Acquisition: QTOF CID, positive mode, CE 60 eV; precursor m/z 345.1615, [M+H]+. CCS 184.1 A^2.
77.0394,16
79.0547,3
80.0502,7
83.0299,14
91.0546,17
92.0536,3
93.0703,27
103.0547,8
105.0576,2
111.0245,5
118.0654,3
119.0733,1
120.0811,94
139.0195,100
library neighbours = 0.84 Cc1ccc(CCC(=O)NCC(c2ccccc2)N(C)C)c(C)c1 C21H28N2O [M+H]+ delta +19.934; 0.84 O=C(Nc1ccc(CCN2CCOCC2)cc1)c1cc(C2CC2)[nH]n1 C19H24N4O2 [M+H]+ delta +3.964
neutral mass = 344.1536
formula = C19H21FN2O3
diagnostic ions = 91.0546 = benzyl/tropylium
smiles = N(C(=O)c1c(O)cccc1F)c1cc(CN2CCOCC2)ccc1C
